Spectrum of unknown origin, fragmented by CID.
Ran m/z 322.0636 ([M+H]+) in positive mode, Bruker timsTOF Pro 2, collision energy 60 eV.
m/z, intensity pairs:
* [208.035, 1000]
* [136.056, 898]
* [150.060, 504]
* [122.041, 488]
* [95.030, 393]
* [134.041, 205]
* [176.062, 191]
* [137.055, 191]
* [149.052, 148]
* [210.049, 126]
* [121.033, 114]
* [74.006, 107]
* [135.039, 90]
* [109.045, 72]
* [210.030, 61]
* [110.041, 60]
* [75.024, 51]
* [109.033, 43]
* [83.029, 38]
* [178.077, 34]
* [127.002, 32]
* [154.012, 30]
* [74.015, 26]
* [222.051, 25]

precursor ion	C12H12F4N3OS+
formula	C12H11F4N3OS
rdbe	7
smiles	Cn1c(SCC(O)C(F)(F)F)nnc1-c1ccc(F)cc1
